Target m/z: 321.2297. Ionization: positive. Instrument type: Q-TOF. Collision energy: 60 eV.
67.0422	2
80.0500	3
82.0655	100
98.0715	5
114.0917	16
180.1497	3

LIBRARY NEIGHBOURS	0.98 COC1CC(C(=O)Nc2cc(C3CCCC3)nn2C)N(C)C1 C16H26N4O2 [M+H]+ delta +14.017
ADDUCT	[M+H]+
NEUTRAL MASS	320.2212
CANDIDATE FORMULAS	C14H29FN4O3 (+0.2 ppm), C17H28N4O2 (+3.7 ppm), C14H32N4O2S (-6.8 ppm); 12 CHNOPSFCl formulas within 10 ppm
FORMULA	C17H28N4O2
SMILES	COC1CC(C(=O)Nc2cc(C3CCCCC3)nn2C)N(C)C1
